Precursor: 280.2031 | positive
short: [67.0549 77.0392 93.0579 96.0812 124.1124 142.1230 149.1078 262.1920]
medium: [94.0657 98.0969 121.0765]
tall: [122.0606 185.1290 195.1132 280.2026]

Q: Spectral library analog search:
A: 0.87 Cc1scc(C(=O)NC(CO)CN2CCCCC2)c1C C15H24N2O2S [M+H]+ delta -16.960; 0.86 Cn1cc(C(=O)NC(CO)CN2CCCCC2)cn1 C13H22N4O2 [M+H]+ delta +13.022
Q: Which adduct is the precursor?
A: [M+H]+
Q: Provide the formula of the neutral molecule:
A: C15H25N3O2
Q: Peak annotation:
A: 195.1132 C10H15N2O2+; 185.1290 C9H17N2O2+; 122.0606 C7H8NO+
Q: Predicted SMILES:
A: Cc1ccc(C(=O)NC(CO)CN2CCCCC2)n1C
Q: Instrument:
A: Bruker timsTOF Pro 2
Q: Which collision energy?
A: stepped 20/40/60 eV
